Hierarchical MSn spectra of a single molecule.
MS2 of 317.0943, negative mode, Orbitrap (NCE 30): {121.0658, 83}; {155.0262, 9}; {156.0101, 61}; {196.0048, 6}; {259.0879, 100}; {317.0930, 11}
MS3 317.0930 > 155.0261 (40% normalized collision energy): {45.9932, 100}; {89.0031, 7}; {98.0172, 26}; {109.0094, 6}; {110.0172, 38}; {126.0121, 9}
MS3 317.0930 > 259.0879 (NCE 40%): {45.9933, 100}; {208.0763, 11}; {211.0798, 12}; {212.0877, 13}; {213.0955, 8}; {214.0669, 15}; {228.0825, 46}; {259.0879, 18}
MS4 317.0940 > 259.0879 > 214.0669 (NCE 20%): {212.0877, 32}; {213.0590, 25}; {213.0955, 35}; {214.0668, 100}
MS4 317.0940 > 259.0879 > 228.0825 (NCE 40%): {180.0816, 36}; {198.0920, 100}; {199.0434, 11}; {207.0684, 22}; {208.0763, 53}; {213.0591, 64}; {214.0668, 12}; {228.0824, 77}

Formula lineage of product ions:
C16H14FN2O4- -(C10H10O2)-> C6H4FN2O2-
C16H14FN2O4- -(C2H2O2)-> C14H12FN2O2- -(CH3NO)-> C13H9FNO-
C16H14FN2O4- -(C2H2O2)-> C14H12FN2O2- -(HNO)-> C14H11FNO-
- Which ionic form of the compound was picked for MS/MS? [M-H]-
- What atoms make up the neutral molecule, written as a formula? C16H15FN2O4
- Top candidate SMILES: CCc1ccc(OCC(=O)Nc2ccc(F)c([N+](=O)[O-])c2)cc1
